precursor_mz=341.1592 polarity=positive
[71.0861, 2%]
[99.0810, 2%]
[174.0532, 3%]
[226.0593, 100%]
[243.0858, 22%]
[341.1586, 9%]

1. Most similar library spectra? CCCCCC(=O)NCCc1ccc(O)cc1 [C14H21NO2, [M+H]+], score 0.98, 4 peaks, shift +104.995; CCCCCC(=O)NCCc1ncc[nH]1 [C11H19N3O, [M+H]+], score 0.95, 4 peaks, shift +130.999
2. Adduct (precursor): [M+H]+
3. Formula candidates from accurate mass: C16H19F3N4O (+2.4 ppm), C18H28O2S2 (-3.4 ppm), C15H30Cl2N2S (+3.7 ppm), C10H22ClFN8O2 (-5.6 ppm), C11H20N10OS (-6.8 ppm); 49 CHNOPSFCl formulas within 10 ppm
4. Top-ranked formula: C16H19F3N4O
5. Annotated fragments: 243.0858 C10H10F3N4+, 226.0593 C10H7F3N3+, 174.0532 C8H7F3N+
6. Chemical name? 2,3-dimethyl-N-[(4H-1,2,4-triazol-3-yl)[3-(trifluoromethyl)phenyl]methyl]butanamide
7. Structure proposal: C(NC(=O)C(C)C(C)C)(c1cccc(C(F)(F)F)c1)c1nnc[nH]1
8. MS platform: Bruker timsTOF Pro 2
9. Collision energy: 20 eV
10. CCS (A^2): 180.4
